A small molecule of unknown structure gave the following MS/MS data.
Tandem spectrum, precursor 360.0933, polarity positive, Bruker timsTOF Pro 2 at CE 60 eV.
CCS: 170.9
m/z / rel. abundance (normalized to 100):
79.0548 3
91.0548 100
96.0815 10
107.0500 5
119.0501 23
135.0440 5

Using [M+H]+, the arithmetic 360.0933 - 1.0073 gives 359.0860 Da for M.
Mass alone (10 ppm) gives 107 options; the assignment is C15H21NO5S2, error -0.3 ppm, RDBE 6.
Observed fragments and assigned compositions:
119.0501 C8H7O+, loss of C7H15NO4S2
107.0500 C7H7O+, loss of C8H15NO4S2
96.0815 C6H10N+, loss of C9H12O5S2
91.0548 C7H7+, loss of C8H15NO5S2; benzyl/tropylium
79.0548 C6H7+, loss of C9H15NO5S2
Proposed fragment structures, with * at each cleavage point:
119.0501 *c1cccc2c1OCC2
96.0815 *CC1CCCN(*)C1
Name: 1-(2,3-dihydro-1-benzofuran-7-sulfonyl)-3-(methanesulfonylmethyl)piperidine; Formula: C15H21NO5S2; SMILES: CS(=O)(=O)CC1CCCN(S(=O)(=O)c2cccc3c2OCC3)C1
